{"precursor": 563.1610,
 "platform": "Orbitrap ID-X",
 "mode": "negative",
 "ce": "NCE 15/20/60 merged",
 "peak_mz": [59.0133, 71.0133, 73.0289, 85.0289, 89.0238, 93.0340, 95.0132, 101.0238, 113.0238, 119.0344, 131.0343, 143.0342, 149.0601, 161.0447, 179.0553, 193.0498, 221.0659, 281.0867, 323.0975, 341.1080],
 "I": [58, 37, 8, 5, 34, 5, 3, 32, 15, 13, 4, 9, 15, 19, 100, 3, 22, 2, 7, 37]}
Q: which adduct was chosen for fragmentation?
[M+HCOO]-
What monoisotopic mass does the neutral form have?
518.1636
Which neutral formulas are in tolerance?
C15H33ClF2N4O9S (+0.6 ppm), C22H30O14 (-1.5 ppm), C17H32F5N2O6PS (-2.1 ppm); 247 CHNOPSFCl formulas within 5 ppm
What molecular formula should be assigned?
C22H30O14
Major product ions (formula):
341.1080 C12H21O11-, 179.0553 C6H11O6-, 89.0238 C3H5O3-, 71.0133 C3H3O2-, 59.0133 C2H3O2-
Mass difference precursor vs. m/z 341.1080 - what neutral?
C11H10O5
What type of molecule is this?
Organic oxygen compounds > Organooxygen compounds
Pathway/superclass/class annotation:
Terpenoids > Monoterpenoids > Secoiridoid monoterpenoids
SMILES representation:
C=CC1C2=CCOC(=O)C2=COC1OC1OC(COC2OC(CO)C(O)C(O)C2O)C(O)C(O)C1O
Assigned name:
6'-O-beta-D-Glucosylgentiopicroside
Which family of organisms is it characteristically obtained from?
Gentianaceae
